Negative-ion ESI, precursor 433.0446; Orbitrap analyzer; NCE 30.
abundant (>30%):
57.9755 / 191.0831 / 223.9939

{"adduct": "[M-H]-", "neutral_mass": "434.0519", "formula": "C18H15FN4O4S2", "rdbe": "13", "groups": "methoxy; nitrile; sulfonamide; benzene ring; aryl fluoride", "smiles": "COc1ccc(CN(c2ncns2)S(=O)(=O)c2ccc(F)c(C#N)c2)c(OC)c1"}
